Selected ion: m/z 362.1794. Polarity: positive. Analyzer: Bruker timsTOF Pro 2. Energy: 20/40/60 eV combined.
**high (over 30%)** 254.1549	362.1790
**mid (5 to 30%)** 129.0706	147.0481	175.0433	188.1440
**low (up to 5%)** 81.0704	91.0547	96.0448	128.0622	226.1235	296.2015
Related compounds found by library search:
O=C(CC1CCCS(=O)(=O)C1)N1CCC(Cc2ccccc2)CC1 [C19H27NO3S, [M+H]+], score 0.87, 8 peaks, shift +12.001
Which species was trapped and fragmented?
[M+H]+
Molecule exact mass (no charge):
361.1712
Candidate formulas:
C20H27NO3S (+2.7 ppm), C15H27F4NO2S (+6.3 ppm), C17H29Cl2N3O (+9.3 ppm); 53 CHNOPSFCl formulas within 10 ppm
Based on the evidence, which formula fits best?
C20H27NO3S
Exercise: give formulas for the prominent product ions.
254.1549 C17H20NO+; 188.1440 C13H18N+; 175.0433 C7H11O3S+; 147.0481 C6H11O2S+; 129.0706 C10H9+
Putative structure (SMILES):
C1CCC(CC(=O)N2CC(c3ccccc3)C3(CCC3)C2)CS1(=O)=O
